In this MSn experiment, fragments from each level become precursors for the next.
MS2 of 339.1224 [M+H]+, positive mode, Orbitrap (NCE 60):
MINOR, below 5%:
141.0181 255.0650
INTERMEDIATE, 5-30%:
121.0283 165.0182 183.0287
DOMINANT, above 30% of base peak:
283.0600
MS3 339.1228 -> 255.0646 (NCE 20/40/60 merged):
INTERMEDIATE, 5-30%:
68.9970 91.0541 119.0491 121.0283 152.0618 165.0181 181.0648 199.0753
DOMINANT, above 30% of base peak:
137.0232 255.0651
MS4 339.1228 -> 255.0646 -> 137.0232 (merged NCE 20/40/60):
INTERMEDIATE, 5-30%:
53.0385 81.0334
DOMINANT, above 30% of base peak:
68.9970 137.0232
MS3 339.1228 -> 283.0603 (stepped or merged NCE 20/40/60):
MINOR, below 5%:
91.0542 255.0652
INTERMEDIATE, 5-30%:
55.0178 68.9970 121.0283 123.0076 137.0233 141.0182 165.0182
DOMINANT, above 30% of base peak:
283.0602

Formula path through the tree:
C20H19O5+ -(C5H8O)-> C15H11O4+
C20H19O5+ -(C4H8)-> C16H11O5+
Formula	C20H18O5
Name	Dihydroalpinumisoflavone
Smiles	c1(O)ccc(-c2coc3cc4c(c(O)c3c2=O)CCC(C)(C)O4)cc1
